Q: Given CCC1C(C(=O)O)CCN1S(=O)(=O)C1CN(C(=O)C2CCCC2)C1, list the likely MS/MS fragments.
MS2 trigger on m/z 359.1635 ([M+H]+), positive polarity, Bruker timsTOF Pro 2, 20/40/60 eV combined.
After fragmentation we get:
69.071 Th / 4
97.065 Th / 8
110.097 Th / 2
126.092 Th / 9
128.071 Th / 2
144.103 Th / 17
152.107 Th / 5
156.102 Th / 21
170.118 Th / 16
182.118 Th / 25
184.134 Th / 3
199.145 Th / 10
263.107 Th / 54
295.202 Th / 6
359.164 Th / 100
